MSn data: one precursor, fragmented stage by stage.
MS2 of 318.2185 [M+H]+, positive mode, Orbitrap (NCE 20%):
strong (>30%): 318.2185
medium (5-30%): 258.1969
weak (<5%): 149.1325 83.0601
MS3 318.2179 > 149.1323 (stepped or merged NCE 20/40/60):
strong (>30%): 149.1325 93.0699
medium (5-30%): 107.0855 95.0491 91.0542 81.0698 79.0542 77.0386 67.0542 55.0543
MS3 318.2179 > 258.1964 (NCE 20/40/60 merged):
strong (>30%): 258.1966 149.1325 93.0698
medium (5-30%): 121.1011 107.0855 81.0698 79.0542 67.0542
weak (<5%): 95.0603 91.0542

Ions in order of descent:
C18H28N3O2+ -(C7H11N3O2)-> C11H17+
C18H28N3O2+ -(C2H4O2)-> C16H24N3+
What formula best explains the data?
C18H27N3O2
Resolved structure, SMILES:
COC(=O)C(CC1C=NC=N1)NCC12CC3CC(CC(C3)C1)C2
Putative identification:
M2 ion channel blocker
